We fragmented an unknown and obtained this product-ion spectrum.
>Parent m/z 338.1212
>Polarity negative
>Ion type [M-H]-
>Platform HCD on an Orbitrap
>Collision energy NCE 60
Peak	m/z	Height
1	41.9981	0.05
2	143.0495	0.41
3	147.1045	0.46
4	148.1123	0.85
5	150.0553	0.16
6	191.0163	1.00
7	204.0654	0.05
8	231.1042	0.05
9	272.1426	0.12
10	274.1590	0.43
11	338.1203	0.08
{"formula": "C20H21NO2S", "smiles": "CCCCc1ccc(NS(=O)(=O)c2cccc3ccccc23)cc1", "name": "N-(4-butylphenyl)-1-naphthalenesulfonamide"}
